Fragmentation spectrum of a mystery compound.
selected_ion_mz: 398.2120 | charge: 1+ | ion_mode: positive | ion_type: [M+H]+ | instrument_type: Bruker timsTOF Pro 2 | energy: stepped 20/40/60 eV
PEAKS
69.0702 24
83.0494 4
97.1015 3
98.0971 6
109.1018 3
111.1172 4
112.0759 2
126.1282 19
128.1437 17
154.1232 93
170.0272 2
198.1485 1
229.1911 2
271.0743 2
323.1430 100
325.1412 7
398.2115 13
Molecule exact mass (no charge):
397.2035
Exercise: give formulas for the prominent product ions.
323.1430 C16H23N2O3S+, 154.1232 C9H16NO+, 128.1437 C8H18N+, 126.1282 C8H16N+, 111.1172 C8H15+, 98.0971 C6H12N+, 83.0494 C5H7O+, 69.0702 C5H9+
Assignment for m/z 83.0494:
C5H7O+
Formula:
C19H31N3O4S
Contained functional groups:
alcohol; sulfonamide; urea; benzene ring; piperidine
Structural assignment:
CCC1CCC(C)N(C(=O)NCc2ccccc2S(=O)(=O)N(C)CCO)C1
